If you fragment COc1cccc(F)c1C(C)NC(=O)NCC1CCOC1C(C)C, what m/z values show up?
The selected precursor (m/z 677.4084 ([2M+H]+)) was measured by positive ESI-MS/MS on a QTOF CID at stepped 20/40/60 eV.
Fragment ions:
109.1016  104 C8H13+
127.1121  71 C8H15O+
144.1387  407 C8H18NO+
153.0714  458 C9H10FO+
170.1177  46 C9H16NO2+
187.1444  301 C9H19N2O2+
337.1926  37 C18H26FN2O3+
339.2083  1000 C18H28FN2O3+
CCS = 260.0
